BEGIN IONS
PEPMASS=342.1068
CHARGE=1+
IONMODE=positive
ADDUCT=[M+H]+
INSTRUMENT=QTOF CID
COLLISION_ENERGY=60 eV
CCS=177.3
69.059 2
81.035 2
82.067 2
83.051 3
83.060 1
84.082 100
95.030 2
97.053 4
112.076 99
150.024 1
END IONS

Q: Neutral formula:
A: C15H14F3N3O3
Q: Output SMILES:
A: c1(-c2noc(C3(C)CCN(C)C3=O)n2)ccc(OC(F)(F)F)cc1
Q: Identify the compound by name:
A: 1,3-dimethyl-3-{3-[4-(trifluoromethoxy)phenyl]-1,2,4-oxadiazol-5-yl}pyrrolidin-2-one
